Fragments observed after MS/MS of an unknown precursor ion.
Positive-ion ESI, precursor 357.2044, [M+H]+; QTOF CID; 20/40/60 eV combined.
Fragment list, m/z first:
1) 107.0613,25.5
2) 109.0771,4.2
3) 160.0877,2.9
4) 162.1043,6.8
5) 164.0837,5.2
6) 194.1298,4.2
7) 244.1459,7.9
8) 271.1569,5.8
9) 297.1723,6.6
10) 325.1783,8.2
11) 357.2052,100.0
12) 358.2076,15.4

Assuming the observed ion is [M+H]+, M is 357.2044 - 1.0073 = 356.1971 Da.
Candidates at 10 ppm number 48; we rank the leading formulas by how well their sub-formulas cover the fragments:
C18H24N6O2 +2.9 ppm, 83%
C15H25FN6O3 -0.3 ppm, 69%
C13H25ClN10 +5.3 ppm, 68%
C17H28N2O6 +6.7 ppm, 67%
C13H22F2N10 -7.2 ppm, 64%
The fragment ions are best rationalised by C18H24N6O2 (delta +2.9 ppm, RDBE 10).
Peak-by-peak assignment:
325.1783 C17H21N6O+, loss of methanol (CH4O)
244.1459 C14H18N3O+, loss of C4H7N3O
194.1298 C10H16N3O+, loss of C8H9N3O
164.0837 C8H10N3O+, loss of C10H15N3O
162.1043 C9H12N3+, loss of C9H13N3O2
109.0771 C6H9N2+, loss of C12H16N4O2
107.0613 C6H7N2+, loss of C12H18N4O2
Explained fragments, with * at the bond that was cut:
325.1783 *Cc1n[nH]c(C2CN(C(=O)c3cc(C)nc(C)n3)CC2C2CC2)n1
244.1459 *C1CN(C(=O)c2cc(C)nc(C)n2)CC1C1CC1
109.0771 *c1cc(C)nc(C)n1
107.0613 *c1cc(C)nc(C)n1
The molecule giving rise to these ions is COCc1n[nH]c(C2CN(C(=O)c3cc(C)nc(C)n3)CC2C2CC2)n1 (C18H24N6O2).
